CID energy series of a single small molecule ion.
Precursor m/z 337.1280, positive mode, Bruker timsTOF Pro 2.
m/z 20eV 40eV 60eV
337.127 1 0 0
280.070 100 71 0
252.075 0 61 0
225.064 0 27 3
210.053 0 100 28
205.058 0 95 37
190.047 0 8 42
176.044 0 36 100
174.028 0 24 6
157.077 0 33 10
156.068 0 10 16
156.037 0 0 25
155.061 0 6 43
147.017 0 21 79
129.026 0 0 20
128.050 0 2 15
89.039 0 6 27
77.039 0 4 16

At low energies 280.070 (C13H9F3N3O+) dominates the spectrum; 176.044 (C6H5F3N3+) does so at high energies.
Precursor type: [M+H]+. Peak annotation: 280.070 C13H9F3N3O+, 252.075 C12H9F3N3+, 176.044 C6H5F3N3+, 174.028 C6H3F3N3+, 156.068 C10H8N2+, 156.037 C6H4F2N3+, 147.017 C5H2F3N2+, 129.026 C5H3F2N2+. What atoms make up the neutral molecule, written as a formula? C16H15F3N4O. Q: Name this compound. N-cyclopropyl-3-({[4-(trifluoromethyl)pyrimidin-2-yl]amino}methyl)benzamide. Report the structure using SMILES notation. O=C(NC1CC1)c1cccc(CNc2nccc(C(F)(F)F)n2)c1.
